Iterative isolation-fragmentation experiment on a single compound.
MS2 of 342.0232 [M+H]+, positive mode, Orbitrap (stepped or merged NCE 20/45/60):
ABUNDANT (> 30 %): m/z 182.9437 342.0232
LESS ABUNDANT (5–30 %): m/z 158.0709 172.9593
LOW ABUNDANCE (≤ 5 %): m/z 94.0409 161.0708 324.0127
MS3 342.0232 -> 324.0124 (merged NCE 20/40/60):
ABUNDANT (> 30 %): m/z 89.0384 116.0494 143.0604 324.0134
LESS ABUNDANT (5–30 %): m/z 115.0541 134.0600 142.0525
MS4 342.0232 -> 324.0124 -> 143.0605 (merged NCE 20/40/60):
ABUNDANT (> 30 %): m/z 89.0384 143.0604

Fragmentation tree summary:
C16H13BrN3O+ -(H2O)-> C16H11BrN3+ -(C7H4BrN)-> C9H7N2+
What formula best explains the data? C16H12BrN3O
Which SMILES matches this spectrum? O=C(Nc1ccc(-c2ccn[nH]2)cc1)c1ccc(Br)cc1
